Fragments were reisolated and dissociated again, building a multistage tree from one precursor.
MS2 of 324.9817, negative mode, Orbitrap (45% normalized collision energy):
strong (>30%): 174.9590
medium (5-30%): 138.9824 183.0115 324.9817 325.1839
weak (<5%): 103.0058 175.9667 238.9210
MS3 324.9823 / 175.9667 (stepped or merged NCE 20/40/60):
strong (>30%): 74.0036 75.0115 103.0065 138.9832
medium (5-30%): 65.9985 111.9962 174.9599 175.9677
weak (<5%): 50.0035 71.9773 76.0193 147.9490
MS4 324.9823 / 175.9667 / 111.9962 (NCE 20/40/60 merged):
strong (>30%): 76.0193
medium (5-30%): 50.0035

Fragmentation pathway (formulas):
C10H11Cl2N2O4S-, minus C4H7NO3S gives C6H4Cl2NO-, minus CHClO gives C5H3ClN-
Ion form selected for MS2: [M-H]-
Composition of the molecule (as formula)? C10H12Cl2N2O4S
Give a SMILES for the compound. O=S(=O)(Nc1cc(O)c(Cl)cc1Cl)N1CCOCC1
